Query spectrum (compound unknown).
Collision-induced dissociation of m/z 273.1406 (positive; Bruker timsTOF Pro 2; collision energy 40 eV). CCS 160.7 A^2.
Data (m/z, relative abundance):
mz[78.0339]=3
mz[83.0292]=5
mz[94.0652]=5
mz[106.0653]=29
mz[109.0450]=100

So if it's [M+H]+, the molecule itself is 273.1406 - 1.0073 = 272.1333 Da.
Mass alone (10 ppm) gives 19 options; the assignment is C16H17FN2O, error +3.1 ppm, RDBE 9.
Subformula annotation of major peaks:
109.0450 C7H6F+, loss of C9H12N2O; fluorobenzyl
106.0653 C7H8N+, loss of C9H10FNO
94.0652 C6H8N+, loss of C10H10FNO
Final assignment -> N-[(4-fluorophenyl)methyl]-N-[2-(pyridin-2-yl)ethyl]acetamide, C16H17FN2O, CC(=O)N(CCc1ccccn1)Cc1ccc(F)cc1
Heads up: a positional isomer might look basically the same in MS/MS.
